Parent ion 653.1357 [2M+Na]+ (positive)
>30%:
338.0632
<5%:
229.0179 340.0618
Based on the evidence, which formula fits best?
C17H14FNO2S
PRECURSOR_FORMULA:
C34H28F2N2NaO4S2+
Rings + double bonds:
11
MS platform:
Bruker timsTOF Pro 2
CE:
20 eV
CCS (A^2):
247.0
